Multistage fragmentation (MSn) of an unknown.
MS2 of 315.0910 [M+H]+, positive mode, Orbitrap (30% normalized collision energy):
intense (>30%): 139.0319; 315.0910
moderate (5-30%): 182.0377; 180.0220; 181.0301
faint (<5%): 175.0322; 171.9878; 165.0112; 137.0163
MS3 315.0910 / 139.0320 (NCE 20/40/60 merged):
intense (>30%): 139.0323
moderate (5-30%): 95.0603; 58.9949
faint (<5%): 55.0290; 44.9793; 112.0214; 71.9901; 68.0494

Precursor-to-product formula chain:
C15H15N4O2S+, minus C9H8N2O2 gives C6H7N2S+
FORMULA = C15H14N4O2S
SMILES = COc1cccc(C=NNC(=O)c2c(C)nc3sccn23)c1
